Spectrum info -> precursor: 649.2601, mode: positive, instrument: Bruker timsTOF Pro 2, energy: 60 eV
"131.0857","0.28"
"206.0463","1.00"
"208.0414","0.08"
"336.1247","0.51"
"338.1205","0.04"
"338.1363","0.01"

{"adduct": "[2M+Na]+", "formula": "C15H23NO4S", "smiles": "COCC(CS(=O)(=O)NC1CCCc2ccccc21)OC"}
